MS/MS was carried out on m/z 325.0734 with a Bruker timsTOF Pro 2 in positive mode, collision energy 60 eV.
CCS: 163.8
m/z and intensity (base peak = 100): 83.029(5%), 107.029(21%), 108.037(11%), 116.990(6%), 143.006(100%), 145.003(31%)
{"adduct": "[M+H]+", "precursor_ion": "C13H14ClF4N2O+", "formula": "C13H13ClF4N2O", "smiles": "NC(=O)C1CN(Cc2ccc(Cl)cc2F)CC1C(F)(F)F"}
